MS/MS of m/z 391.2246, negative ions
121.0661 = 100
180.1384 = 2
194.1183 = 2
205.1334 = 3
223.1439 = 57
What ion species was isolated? [M+HCOO]-. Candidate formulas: C20H30N2O3 (+2.2 ppm), C14H31N6O2P (+5.2 ppm), C20H30F4 (-5.7 ppm), C17H34N2O3S (-7.6 ppm), C18H29F3N2O (+9.2 ppm); 20 CHNOPSFCl formulas within 10 ppm. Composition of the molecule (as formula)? C20H30N2O3. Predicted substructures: amide, benzene ring. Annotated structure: Cc1ccc(OCCC(=O)NC2(C(N)=O)CCC(C)(C)CC2)cc1C. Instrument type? Bruker timsTOF Pro 2. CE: 40 eV. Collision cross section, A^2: 199.8.
